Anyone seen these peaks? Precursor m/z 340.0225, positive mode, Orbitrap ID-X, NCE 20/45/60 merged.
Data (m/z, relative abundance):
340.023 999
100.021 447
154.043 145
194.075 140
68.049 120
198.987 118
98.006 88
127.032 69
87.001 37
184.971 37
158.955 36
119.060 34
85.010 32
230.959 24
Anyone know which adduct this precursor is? [M+H]+
Give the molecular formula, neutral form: C12H14BrN5S
Tentative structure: Brc1cnn(CC2CN(c3nc(C4CC4)ns3)C2)c1
